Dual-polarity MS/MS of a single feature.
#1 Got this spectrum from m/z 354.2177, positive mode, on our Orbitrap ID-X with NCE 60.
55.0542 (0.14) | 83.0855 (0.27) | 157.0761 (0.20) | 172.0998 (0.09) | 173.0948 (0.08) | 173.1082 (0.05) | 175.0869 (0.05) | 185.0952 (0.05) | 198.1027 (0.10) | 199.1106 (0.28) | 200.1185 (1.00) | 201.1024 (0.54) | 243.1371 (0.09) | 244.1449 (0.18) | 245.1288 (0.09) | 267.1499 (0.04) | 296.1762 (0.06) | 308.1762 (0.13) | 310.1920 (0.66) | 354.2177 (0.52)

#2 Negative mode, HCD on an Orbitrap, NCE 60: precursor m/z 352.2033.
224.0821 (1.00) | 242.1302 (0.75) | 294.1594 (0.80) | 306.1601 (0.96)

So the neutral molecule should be 353.2104 from 354.2177 as [M+H]+; 353.2106 from 352.2033 as [M-H]-.
Question: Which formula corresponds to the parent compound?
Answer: C21H27N3O2
Question: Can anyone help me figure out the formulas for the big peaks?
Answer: from the [M+H]+ precursor, 310.1920 C19H24N3O+; 201.1024 C12H13N2O+; 200.1185 C12H14N3+; 157.0761 C10H9N2+; 83.0855 C6H11+
Question: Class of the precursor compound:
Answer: Organoheterocyclic compounds > Quinolines and derivatives > Aminoquinolines and derivatives
Question: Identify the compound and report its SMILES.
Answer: C1CCCCC1C(=O)Nc1ccc2nc(N3CCOCC3)cc(C)c2c1
